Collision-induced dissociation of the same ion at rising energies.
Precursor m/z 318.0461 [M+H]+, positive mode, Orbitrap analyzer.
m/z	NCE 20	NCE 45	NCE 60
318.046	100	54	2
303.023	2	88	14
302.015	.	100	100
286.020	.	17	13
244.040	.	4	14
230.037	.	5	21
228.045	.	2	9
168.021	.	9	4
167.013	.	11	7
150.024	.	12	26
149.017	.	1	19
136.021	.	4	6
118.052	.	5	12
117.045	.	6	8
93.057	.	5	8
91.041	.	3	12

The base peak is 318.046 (C15H13ClN3OS+) when the collision energy is low and 302.015 (C14H9ClN3OS+) when it is high.
FORMULA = C15H12ClN3OS
SMILES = COc1ccc(Cl)cc1-c1n[nH]c(=S)n1-c1ccccc1
